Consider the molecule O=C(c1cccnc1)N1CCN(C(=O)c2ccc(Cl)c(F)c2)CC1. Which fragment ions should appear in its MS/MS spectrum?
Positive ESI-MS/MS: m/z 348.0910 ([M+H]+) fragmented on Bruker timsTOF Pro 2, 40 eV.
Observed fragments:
s, over 30% at m/z 156.986	106.030	78.034.
m, 5 to 30% at m/z 128.991.
w, up to 5% at m/z 74.015.
Ion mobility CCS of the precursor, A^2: 183.4
